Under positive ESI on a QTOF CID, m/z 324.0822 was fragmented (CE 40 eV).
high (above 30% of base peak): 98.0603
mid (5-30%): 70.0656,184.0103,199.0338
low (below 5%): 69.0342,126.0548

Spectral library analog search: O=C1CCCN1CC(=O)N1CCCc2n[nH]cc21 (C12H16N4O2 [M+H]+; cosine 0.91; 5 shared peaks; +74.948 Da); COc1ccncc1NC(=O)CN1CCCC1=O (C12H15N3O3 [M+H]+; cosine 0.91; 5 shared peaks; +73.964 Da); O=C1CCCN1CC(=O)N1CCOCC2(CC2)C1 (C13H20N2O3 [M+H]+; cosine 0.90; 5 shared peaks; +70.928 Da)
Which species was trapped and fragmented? [M+H]+
Formulas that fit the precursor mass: C9H17F4N3OS2 (0.0 ppm), C8H13F4N3O6 (+2.7 ppm), C14H14FN3O3S (+2.9 ppm), C13H22ClNO2S2 (-9.7 ppm), C14H11F2N3O4 (+9.8 ppm); 76 CHNOPSFCl formulas within 10 ppm
Formula: C14H14FN3O3S
Double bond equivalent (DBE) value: 9
Structure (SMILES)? c1(NC(=O)CN2CCCC2=O)nc2c(OC)cc(F)cc2s1
Compound: N-(6-fluoro-4-methoxy-1,3-benzothiazol-2-yl)-2-(2-oxopyrrolidin-1-yl)acetamide
